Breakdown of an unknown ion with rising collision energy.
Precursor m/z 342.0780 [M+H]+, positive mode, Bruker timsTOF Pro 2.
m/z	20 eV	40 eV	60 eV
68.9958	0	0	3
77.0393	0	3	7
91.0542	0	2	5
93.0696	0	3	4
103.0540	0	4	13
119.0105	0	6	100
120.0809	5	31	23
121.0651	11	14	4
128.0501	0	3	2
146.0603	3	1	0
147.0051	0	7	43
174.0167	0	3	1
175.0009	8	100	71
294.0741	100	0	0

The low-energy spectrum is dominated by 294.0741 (C15H11F3NO2+), the high-energy spectrum by 119.0105 (C5H2F3+).
Fragments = 294.0741 C15H11F3NO2+; 147.0051 C6H2F3O+; 120.0809 C8H10N+; 119.0105 C5H2F3+; 103.0540 C8H7+
Formula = C16H14F3NO2S
Smiles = CSCCc1ccc(NC(=O)c2cc(F)c(F)c(O)c2F)cc1
Name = 2,4,5-trifluoro-3-hydroxy-N-{4-[2-(methylsulfanyl)ethyl]phenyl}benzamide
